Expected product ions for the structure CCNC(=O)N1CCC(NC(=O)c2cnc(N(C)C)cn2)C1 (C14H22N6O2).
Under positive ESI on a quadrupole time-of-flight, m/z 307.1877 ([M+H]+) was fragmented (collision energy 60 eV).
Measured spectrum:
|peak|ProductMz|int|Annotation|
|---:|---:|---:|---:|
|1|80.0368|0.451|C4H4N2+|
|2|95.0605|1.000|C5H7N2+|
|3|106.0401|0.022|C5H4N3+|
|4|120.0559|0.055|C6H6N3+|
|5|122.0718|0.057|C6H8N3+|
|6|149.0823|0.300|C7H9N4+|
|7|150.0662|0.036|C7H8N3O+|
CCS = 175.9
